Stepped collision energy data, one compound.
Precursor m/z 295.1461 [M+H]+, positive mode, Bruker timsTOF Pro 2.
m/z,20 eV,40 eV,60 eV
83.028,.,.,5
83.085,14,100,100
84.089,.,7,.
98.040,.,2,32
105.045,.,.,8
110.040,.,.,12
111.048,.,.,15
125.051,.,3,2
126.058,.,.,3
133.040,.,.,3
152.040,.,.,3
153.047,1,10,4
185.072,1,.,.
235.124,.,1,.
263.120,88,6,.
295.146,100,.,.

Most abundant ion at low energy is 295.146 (C15H20FN2O3+); at high energy it is 83.085 (C6H11+).
For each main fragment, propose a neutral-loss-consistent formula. 263.120 C14H16FN2O2+; 111.048 C6H6FN+; 110.040 C6H5FN+; 83.085 C6H11+. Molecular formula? C15H19FN2O3. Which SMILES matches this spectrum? COC(=O)Nc1cc(NC(=O)C2(C)CCCC2)ccc1F.
